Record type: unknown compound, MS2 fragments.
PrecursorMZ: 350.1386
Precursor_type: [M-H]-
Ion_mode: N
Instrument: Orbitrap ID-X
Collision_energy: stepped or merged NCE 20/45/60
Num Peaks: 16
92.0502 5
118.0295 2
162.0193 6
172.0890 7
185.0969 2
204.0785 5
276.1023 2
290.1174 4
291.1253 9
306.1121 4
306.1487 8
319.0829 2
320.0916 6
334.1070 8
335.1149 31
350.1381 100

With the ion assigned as [M-H]-, the free molecule has mass 350.1386 + 1.0073 = 351.1459.
We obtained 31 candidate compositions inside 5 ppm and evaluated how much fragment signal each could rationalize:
C16H22ClN5O2 -0.9 ppm, 100%
C11H19F2N7O4 -2.2 ppm, 94%
C21H21NO4 -3.4 ppm, 100%
C13H23ClFN5O3 -4.2 ppm, 97%
Parsimony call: C21H21NO4 (-3.4 ppm, RDBE 12) beats C16H22ClN5O2, which covers the fragments equally but needs more heteroatom kinds.
The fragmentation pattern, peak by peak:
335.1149 C20H17NO4-, loss of a methyl radical (CH3)
334.1070 C20H16NO4-, loss of CH4
320.0916 C19H14NO4-, loss of C2H6
306.1487 C20H20NO2-, loss of carbon dioxide (CO2)
306.1121 C19H16NO3-, loss of C2H4O
291.1253 C19H17NO2-, loss of C2H3O2
172.0890 C12H12O-, loss of C9H8NO3
162.0193 C8H4NO3-, loss of C13H16O
92.0502 C6H6N-, loss of C15H14O4
Proposed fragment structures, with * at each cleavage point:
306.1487 *c1ccc(NC(=O)c2ccc3c(c2)C(C)(C)C(=O)C3(C)C)cc1
162.0193 *C(=O)Nc1ccc(C(=O)O)cc1
92.0502 *Nc1ccc(*)cc1
Chemotaxonomic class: Anilides
Pretty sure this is O=C1C(C)(C)c2ccc(C(=O)Nc3ccc(C(=O)O)cc3)cc2C1(C)C - formula checks out as C21H21NO4.
